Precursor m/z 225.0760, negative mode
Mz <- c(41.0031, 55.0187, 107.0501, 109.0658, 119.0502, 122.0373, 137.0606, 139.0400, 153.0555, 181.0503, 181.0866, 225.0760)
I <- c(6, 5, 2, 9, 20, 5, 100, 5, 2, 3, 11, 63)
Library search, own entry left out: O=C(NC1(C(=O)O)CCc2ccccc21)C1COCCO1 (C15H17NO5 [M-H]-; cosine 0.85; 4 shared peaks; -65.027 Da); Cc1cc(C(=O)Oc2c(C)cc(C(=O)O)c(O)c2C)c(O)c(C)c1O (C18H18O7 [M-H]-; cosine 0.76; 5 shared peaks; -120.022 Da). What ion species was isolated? [M-H]-. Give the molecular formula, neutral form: C11H14O5. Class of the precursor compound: Organoheterocyclic compounds > Pyrans > Pyranones and derivatives. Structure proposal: c1(C)c(O)c2c(oc1=O)C(C)(O)C(C)OC2. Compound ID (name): 4,8-Dihydroxy-3,7,8-trimethyl-5,7-dihydropyrano(4,3-b)pyran-2-one. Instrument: Orbitrap ID-X, MSn scans merged into one pseudo-MS2. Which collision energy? NCE 20/30/40/60 merged.
